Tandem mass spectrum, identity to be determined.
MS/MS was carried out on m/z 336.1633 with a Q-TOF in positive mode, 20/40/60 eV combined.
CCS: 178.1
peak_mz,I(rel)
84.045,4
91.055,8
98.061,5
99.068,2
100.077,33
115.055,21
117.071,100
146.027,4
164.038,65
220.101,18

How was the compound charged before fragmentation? [M+H]+. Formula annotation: C18H25NO3S. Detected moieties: amide, benzene ring. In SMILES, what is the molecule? c12ccccc1CCC2N(C(=O)CS(=O)(=O)C(C)(C)C)C1CC1.
